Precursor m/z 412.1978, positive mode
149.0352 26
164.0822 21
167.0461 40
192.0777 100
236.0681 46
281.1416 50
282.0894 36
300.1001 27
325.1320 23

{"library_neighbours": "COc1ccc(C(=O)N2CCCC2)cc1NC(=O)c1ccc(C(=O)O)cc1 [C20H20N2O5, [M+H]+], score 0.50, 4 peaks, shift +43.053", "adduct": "[M+H]+", "formula": "C21H25N5O4", "fragments": "149.0352 C7H5N2O2+", "smiles": "Cc1ccc(-n2c(=O)[nH]c3c(C(=O)NCCN4CCOCC4)cn(C)c3c2=O)cc1", "instrument": "Orbitrap ID-X", "collision_energy": "NCE 60"}
